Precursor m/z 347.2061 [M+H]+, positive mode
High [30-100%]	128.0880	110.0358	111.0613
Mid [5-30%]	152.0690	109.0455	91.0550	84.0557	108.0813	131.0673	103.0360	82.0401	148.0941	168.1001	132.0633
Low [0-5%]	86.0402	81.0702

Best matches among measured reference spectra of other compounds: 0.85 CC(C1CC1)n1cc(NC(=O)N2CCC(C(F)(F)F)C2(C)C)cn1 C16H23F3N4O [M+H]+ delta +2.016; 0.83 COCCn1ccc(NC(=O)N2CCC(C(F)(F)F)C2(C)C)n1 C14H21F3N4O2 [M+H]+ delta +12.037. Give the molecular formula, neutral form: C16H25F3N4O. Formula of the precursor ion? C16H26F3N4O+. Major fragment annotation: 152.0690 C6H9F3N+, 128.0880 C7H11FN+, 110.0358 C4H4N3O+, 108.0813 C7H10N+, 84.0557 C3H6N3+. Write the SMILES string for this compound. C1CN(C(=O)Nc2ccn(CCC(C)C)n2)C(C)(C)C1C(F)(F)F. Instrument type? Bruker timsTOF Pro 2. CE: 60 eV. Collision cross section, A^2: 184.6.
